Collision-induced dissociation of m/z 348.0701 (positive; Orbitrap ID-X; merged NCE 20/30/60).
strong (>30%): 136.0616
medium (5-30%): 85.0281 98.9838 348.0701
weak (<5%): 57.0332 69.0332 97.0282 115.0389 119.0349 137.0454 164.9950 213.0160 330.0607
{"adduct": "[M+H]+", "formula": "C10H14N5O7P", "smiles": "Nc1ncnc2c1ncn2C1OC(CO)C(OP(=O)(O)O)C1O", "name": "3'-Adenylic acid"}
